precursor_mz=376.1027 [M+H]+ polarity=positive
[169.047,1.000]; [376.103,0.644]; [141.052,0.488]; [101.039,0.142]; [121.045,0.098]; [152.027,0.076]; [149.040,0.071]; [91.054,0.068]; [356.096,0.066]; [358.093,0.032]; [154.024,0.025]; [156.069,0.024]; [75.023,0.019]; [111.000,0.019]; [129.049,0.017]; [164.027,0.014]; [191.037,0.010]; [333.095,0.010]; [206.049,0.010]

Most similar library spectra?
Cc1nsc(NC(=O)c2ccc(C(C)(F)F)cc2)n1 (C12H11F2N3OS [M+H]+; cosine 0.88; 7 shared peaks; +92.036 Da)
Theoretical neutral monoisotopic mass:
375.0950
Formulas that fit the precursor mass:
C19H16ClF2N3O (+1.1 ppm), C12H26NO6PS2 (+4.0 ppm), C11H14FN7O7 (+4.1 ppm), C20H9N9 (-7.1 ppm), C17H24Cl2NO2P (+8.7 ppm); 130 CHNOPSFCl formulas within 10 ppm
Give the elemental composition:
C19H16ClF2N3O
Give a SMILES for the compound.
C(C)(F)(F)c1ccc(C(=O)Nc2cnn(-c3ccc(Cl)cc3)c2C)cc1
MS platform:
Bruker timsTOF Pro 2
Which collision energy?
20/40/60 eV combined
Collision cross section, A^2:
197.4
